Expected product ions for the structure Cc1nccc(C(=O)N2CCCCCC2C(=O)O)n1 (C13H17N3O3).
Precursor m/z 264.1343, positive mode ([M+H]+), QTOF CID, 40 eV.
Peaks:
93.0455 (12, C5H5N2+), 94.0537 (5, C5H6N2+), 95.0613 (100, C5H7N2+), 96.0821 (8, C6H10N+), 98.0976 (24, C6H12N+), 111.0560 (7), 123.0562 (7, C6H7N2O+), 134.0973 (4), 139.0512 (7), 142.0872 (3, C7H12NO2+), 149.0960 (2), 151.1244 (3), 192.1507 (4, C11H18N3+), 218.1291 (3, C12H16N3O+), 236.1389 (3, C12H18N3O2+)
Ion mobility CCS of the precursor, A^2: 163.6
